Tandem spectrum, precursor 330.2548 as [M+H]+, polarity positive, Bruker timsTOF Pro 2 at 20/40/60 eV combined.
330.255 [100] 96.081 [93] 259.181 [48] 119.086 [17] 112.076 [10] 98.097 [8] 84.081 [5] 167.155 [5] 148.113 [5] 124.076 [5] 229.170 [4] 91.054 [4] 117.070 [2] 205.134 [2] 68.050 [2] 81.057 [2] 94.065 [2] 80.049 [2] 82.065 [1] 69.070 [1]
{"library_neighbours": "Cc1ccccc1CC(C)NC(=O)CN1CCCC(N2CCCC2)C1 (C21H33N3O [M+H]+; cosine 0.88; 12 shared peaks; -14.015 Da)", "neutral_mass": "329.2467", "formula": "C20H31N3O", "fragments": "259.181 C16H23N2O+, 119.086 C9H11+, 112.076 C6H10NO+, 98.097 C6H12N+, 96.081 C6H10N+", "diagnostic_ions": "91.054 = benzyl/tropylium", "rdbe": "7", "name": "N-[2-(2-methylphenyl)ethyl]-2-{2-[(pyrrolidin-1-yl)methyl]pyrrolidin-1-yl}acetamide", "smiles": "Cc1ccccc1CCNC(=O)CN1CCCC1CN1CCCC1"}
